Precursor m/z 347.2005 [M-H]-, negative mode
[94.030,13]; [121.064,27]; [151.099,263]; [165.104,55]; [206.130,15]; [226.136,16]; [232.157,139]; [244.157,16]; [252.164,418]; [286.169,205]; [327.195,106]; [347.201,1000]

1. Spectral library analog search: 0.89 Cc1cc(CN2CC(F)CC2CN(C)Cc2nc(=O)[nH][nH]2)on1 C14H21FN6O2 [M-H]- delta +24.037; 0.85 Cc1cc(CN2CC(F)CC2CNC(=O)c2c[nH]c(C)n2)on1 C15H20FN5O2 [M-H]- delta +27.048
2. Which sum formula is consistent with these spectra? C17H25FN6O
3. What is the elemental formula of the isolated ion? C17H24FN6O-
4. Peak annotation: 327.195 C17H23N6O-; 286.169 C15H20N5O-; 252.164 C12H19FN5-; 232.157 C12H18N5-; 151.099 C7H11N4-
5. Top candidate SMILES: Cc1cc(CN2CC(F)CC2CN(C)Cc2nc(C3CC3)n[nH]2)on1
6. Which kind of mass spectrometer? Bruker timsTOF Pro 2
7. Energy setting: 20 eV
8. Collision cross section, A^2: 182.1
